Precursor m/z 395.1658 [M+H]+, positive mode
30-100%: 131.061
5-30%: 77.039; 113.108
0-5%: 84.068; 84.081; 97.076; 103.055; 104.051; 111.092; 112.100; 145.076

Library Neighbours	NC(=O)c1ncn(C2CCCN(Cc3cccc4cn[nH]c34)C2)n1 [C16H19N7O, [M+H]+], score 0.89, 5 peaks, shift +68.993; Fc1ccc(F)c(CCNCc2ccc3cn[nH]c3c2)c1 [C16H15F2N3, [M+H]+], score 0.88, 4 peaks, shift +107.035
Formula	C20H22N6OS
Fragments	131.061 C8H7N2+, 113.108 C6H13N2+, 84.081 C5H10N+, 77.039 C6H5+
Diagnostic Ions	77.039 = phenyl
Groups	tertiary amine; benzene ring; piperazine; thiophene; pyrazole
Smiles	CC(c1nc(-c2cccs2)no1)N1CCN(Cc2ccc3cn[nH]c3c2)CC1
Name	6-[(4-{1-[3-(thiophen-2-yl)-1,2,4-oxadiazol-5-yl]ethyl}piperazin-1-yl)methyl]-1H-indazole
Instrument	Bruker timsTOF Pro 2
Collision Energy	60 eV
Ccs	196.3
